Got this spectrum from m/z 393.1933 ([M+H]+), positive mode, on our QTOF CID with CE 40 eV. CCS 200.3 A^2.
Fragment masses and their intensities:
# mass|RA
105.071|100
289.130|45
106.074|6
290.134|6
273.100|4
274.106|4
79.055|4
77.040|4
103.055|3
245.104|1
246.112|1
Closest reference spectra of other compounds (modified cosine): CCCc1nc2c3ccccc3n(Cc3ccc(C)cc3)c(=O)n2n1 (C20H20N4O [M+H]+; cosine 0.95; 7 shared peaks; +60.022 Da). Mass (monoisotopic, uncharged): 392.1848. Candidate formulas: C16H26F2N4O5 (-2.8 ppm), C22H24N4O3 (+3.0 ppm), C21H29ClF4 (-8.6 ppm); 90 CHNOPSFCl formulas within 10 ppm. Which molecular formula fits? C22H24N4O3. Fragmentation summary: 289.130 C14H17N4O3+; 274.106 C13H14N4O3+; 273.100 C13H13N4O3+; 105.071 C8H9+; 103.055 C8H7+; 79.055 C6H7+; 77.040 C6H5+. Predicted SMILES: CCCc1nc2c3cc(OC)c(OC)cc3n(Cc3ccc(C)cc3)c(=O)n2n1.
